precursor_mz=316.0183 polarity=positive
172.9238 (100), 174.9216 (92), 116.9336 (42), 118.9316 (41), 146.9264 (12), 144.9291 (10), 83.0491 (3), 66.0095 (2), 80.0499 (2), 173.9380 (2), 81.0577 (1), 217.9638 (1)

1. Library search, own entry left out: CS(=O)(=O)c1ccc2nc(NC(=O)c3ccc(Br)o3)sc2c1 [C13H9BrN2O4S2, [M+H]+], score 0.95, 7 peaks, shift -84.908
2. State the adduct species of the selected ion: [M+H]+
3. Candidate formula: C12H14BrNO4
4. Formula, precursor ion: C12H15BrNO4+
5. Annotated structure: O=C(c1cc(Br)co1)N1CCOCC12CCOC2
6. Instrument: Bruker timsTOF Pro 2
7. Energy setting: 60 eV
8. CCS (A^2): 157.6
